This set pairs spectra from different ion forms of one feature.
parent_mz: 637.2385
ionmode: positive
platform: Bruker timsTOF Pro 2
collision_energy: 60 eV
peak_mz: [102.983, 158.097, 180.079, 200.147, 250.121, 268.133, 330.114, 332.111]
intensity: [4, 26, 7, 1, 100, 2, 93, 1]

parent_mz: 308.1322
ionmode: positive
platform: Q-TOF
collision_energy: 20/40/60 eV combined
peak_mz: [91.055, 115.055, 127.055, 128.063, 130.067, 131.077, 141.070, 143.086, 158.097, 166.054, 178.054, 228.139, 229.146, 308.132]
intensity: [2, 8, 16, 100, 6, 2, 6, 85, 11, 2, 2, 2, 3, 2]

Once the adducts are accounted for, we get 307.1246 from 637.2385 as [2M+Na]+, 307.1249 from 308.1322 as [M+H]+.
Formula	C16H21NO3S
Fragments	from the [2M+Na]+ precursor, 330.114 C16H21NNaO3S+; 250.121 C15H17NNaO+; 180.079 C11H11NNa+; 102.983 CH4NaO2S+
Smiles	CC(C)(C(=O)N1Cc2ccccc2C2(CC2)C1)S(C)(=O)=O
